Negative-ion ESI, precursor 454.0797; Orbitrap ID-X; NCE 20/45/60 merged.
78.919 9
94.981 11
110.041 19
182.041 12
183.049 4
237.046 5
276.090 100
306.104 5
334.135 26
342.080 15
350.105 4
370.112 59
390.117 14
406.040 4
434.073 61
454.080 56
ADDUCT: [M-H]-
CANDIDATE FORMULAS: C18H22ClF3NO5P (-1.4 ppm), C20H20ClF2N3O3S (-2.7 ppm), C10H15ClF5N9O4 (+3.1 ppm); 164 CHNOPSFCl formulas within 5 ppm
FORMULA: C20H20ClF2N3O3S
FRAGMENTS: 434.073 C20H18ClFN3O3S-; 406.040 C18H14ClFN3O3S-; 110.041 C6H5FN-
CLASS: Sulfanilides
SMILES: O=C(c1cc(S(=O)(=O)Nc2ccccc2F)c(F)cc1Cl)N1CCN2CCCC2C1
